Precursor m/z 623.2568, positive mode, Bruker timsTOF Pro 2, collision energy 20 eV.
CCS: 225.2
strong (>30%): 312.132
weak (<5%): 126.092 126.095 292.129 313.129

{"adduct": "[2M+H]+", "formula": "C15H16F3N3O", "fragments": "312.132 C15H17F3N3O+", "smiles": "N#Cc1ccc(C(F)(F)F)c(NCCCN2CCCC2=O)c1"}
